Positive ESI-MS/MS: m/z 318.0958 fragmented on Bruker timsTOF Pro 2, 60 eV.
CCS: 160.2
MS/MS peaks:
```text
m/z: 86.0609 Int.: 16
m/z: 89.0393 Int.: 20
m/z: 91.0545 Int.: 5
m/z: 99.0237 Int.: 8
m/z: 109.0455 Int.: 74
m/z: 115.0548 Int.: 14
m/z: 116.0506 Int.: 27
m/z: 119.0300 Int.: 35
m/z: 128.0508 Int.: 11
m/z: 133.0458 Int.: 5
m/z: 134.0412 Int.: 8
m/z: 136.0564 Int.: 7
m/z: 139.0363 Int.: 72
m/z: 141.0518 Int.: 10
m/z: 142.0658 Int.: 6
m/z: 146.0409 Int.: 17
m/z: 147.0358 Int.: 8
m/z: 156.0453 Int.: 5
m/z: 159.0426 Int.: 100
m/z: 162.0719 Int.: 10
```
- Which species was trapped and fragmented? [M+H]+
- What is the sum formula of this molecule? C14H14F3NO4
- Output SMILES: O=C(O)C1CN(C(=O)Cc2ccccc2C(F)(F)F)CCO1
